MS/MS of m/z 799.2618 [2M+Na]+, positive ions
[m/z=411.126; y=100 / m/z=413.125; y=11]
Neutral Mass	388.1358
Formula	C22H20N4OS
Precursor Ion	C44H40N8NaO2S2+
Instrument	Bruker timsTOF Pro 2
Collision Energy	60 eV
Ccs	280.2
